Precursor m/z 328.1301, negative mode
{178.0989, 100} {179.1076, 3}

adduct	[M-H]-
neutral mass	329.1376
formula	C17H19N3O4
precursor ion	C17H18N3O4-
fragments	178.0989 C9H12N3O-
smiles	Cc1nn(C)c(C)c1C(=O)N1CCOc2ccccc2C1C(=O)O
name	4-(1,3,5-trimethyl-1H-pyrazole-4-carbonyl)-2,3,4,5-tetrahydro-1,4-benzoxazepine-5-carboxylic acid
instrument	Bruker timsTOF Pro 2
collision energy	20 eV
ccs	249.3
